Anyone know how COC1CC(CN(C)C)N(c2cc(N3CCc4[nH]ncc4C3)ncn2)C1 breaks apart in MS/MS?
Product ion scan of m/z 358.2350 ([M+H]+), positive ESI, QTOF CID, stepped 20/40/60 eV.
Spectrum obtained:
strong (>30%): 219.1246 [C11H15N4O+] 358.2366 [C18H28N7O+] 313.1781 [C16H21N6O+]
medium (5-30%): 187.0983 [C10H11N4+] 147.0671 [C7H7N4+] 257.1154 [C12H13N6O+] 241.1205 [C12H13N6+]
weak (<5%): 135.0671 [C6H7N4+] 281.1518 [C15H17N6+] 229.1199 [C11H13N6+] 272.1390 [C13H16N6O+] 163.0621 [C7H7N4O+]
CCS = 193.9
